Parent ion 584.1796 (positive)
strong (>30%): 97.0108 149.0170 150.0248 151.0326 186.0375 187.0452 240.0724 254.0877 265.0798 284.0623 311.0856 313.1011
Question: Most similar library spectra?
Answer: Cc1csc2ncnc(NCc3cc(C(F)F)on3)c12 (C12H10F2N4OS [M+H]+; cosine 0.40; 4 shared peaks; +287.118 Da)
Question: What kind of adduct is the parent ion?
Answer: [M+H]+
Question: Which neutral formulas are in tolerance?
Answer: C27H32ClF2N3O5S (+0.7 ppm), C18H32ClF6N3O9 (-1.4 ppm), C28H34Cl2F2N3O2P (-1.8 ppm), C31H29N5O3S2 (+2.0 ppm), C21H35Cl2N7O6S (-4.0 ppm); 342 CHNOPSFCl formulas within 5 ppm
Question: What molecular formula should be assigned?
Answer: C31H29N5O3S2
Question: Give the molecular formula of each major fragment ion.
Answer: 265.0798 C16H13N2S+; 186.0375 C11H8NS+; 151.0326 C7H7N2S+; 150.0248 C7H6N2S+; 149.0170 C7H5N2S+
Question: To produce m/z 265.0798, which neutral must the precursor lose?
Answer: C15H17N3O3S
Question: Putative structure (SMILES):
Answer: NCc1ccc(OCCCc2sc(-c3ccc4c(c3)C(=NNc3nc5ccccc5s3)CCC4)nc2C(=O)O)cc1
Question: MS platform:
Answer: Orbitrap ID-X
Question: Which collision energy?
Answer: NCE 60%
